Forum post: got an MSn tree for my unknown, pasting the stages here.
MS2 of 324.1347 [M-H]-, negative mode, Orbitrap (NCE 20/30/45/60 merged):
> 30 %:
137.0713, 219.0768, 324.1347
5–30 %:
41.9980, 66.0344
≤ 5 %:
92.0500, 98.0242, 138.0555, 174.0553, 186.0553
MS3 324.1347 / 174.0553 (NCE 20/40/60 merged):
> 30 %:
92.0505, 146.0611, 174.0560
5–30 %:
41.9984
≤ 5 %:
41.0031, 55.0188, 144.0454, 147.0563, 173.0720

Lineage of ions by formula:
C18H18N3O3-, minus C8H10N2O gives C10H8NO2-
Formula	C18H19N3O3
Smiles	O=C(Nc1onc2c1CCCC2)C1CC(=O)N(c2ccccc2)C1
